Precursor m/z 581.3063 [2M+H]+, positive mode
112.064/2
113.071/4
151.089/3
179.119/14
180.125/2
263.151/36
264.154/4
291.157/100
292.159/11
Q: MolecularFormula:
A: C13H18N6O2
Q: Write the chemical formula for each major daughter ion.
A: 291.157 C13H19N6O2+; 151.089 C8H11N2O+; 113.071 C5H9N2O+
Q: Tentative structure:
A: Cn1nncc1CC(=O)NC1CCCC1Oc1cn[nH]c1
Q: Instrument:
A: Bruker timsTOF Pro 2
Q: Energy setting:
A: 40 eV
Q: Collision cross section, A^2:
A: 234.2
